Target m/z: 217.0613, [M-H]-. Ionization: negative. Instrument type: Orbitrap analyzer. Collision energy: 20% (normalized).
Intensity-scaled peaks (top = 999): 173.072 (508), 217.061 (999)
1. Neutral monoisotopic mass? 218.0691
2. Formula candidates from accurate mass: C8H14ClF3O (+0.2 ppm), C6H11ClN6O (+1.3 ppm), C11H10N2O3 (-2.6 ppm), C6H10F4N2O2 (+3.4 ppm); 6 CHNOPSFCl formulas within 5 ppm
3. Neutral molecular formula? C11H10N2O3
4. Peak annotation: 173.072 C10H9N2O-
5. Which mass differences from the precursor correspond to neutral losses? CO2 (carbon dioxide) to 173.072
6. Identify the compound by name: 4-(3-Methyl-5-oxo-4,5-dihydro-1H-pyrazol-1-yl)benzoic acid
7. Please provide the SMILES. CC1=NN(c2ccc(C(=O)O)cc2)C(=O)C1
